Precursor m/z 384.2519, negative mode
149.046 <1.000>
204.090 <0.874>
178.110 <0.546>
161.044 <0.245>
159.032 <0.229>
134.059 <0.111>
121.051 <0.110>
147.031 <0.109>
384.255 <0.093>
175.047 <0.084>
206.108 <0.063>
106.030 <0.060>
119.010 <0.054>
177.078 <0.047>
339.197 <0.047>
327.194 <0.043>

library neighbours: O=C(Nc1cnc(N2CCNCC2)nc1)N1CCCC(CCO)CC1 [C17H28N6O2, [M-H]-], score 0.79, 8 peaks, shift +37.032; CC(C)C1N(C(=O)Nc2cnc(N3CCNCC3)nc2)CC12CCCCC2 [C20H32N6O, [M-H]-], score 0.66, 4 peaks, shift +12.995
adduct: [M-H]-
neutral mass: 385.2590
formula: C20H31N7O
precursor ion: C20H30N7O-
groups: secondary amine, tertiary amine, urea, piperazine, pyrimidine
smiles: O=C(Nc1cnc(N2CCNCC2)nc1)N1CCN(C2CC3CCC2C3)CC1
instrument: Bruker timsTOF Pro 2
collision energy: 60 eV
ccs: 213.7
